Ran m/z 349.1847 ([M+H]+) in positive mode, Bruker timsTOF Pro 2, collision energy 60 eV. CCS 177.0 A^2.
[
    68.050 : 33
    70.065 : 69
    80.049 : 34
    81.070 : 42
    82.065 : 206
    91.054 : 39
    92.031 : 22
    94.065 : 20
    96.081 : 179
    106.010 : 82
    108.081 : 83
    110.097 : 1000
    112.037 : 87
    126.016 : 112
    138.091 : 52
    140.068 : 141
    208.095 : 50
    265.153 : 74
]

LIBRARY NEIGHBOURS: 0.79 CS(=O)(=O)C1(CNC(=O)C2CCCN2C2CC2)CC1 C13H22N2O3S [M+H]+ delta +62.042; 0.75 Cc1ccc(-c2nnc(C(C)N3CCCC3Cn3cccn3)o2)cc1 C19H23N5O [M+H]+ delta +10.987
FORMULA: C15H23F3N4O2
FRAGMENTS: 140.068 C5H9F3N+, 126.016 C3H3F3NO+, 110.097 C7H12N+, 96.081 C6H10N+, 82.065 C5H8N+
NAME: N-ethyl-1-[1-(5-methyl-1,3,4-oxadiazol-2-yl)ethyl]-N-(2,2,2-trifluoroethyl)piperidine-3-carboxamide
SMILES: CCN(CC(F)(F)F)C(=O)C1CCCN(C(C)c2nnc(C)o2)C1
